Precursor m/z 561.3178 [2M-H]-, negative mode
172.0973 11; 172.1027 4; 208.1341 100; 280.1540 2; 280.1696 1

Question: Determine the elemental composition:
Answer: C15H23NO4
Question: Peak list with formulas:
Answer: 208.1341 C12H18NO2-; 172.0973 C8H14NO3-
Question: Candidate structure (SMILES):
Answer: O=C(O)CCN(C(=O)C1CC=CCC1)C1CCOCC1
Question: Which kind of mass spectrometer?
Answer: Bruker timsTOF Pro 2
Question: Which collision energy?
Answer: 60 eV
Question: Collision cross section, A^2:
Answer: 242.6
